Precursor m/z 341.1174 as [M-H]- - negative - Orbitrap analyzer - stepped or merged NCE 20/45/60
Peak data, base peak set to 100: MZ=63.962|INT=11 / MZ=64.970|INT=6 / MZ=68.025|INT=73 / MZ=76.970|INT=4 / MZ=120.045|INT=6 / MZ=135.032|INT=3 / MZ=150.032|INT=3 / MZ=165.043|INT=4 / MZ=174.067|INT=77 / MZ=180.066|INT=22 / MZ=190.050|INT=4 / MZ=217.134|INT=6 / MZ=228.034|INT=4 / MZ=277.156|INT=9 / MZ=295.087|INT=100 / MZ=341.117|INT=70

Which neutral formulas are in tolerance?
C17H19N4O2P (+0.3 ppm), C15H22N2O5S (-0.8 ppm), C13H24FO7P (+0.9 ppm), C18H27ClS2 (+1.2 ppm), C15H28ClFOS2 (-2.2 ppm); 37 CHNOPSFCl formulas within 5 ppm
Provide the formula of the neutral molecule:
C15H22N2O5S
Fragmentation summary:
295.087 C14H17NO4S-, 228.034 C9H10NO4S-, 76.970 CHO2S-, 64.970 HO2S-, 63.962 O2S-
Translate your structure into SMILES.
C1CCC(NS(=O)(=O)c2ccc(C(=O)OC)c(OC)c2)C(C)N1
